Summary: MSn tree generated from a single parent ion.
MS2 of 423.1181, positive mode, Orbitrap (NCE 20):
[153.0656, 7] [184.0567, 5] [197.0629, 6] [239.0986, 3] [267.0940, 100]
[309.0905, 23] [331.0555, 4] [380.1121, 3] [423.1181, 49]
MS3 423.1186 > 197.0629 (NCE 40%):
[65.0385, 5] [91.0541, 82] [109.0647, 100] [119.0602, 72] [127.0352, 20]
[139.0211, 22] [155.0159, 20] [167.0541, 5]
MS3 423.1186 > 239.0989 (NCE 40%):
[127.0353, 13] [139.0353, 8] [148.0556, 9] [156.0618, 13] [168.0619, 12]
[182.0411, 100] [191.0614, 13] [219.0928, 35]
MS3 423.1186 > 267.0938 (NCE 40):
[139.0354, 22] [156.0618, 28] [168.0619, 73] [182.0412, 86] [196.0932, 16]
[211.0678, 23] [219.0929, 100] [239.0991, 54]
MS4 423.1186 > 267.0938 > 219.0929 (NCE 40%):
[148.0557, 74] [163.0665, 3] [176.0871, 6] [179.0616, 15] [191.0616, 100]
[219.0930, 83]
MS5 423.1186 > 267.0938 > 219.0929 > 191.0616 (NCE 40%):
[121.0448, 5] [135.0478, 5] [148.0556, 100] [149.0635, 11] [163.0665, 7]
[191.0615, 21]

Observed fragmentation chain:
C20H21F2N2O4S+ -(C10H8F2N2O2)-> C10H13O2S+
C20H21F2N2O4S+ -(C8H8O3S)-> C12H13F2N2O+
C20H21F2N2O4S+ -(C7H8O2S)-> C13H13F2N2O2+ -(CHFO)-> C12H12FN2O+ -(C2H4)-> C10H8FN2O+
1. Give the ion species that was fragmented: [M+H]+
2. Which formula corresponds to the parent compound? C20H20F2N2O4S
3. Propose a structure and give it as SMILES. Cc1ccc(S(=O)(=O)CCCN2C(=O)NC(C)(c3ccc(F)cc3F)C2=O)cc1
4. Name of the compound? 5-(2,4-difluorophenyl)-5-methyl-3-[3-(4-methylbenzenesulfonyl)propyl]imidazolidine-2,4-dione
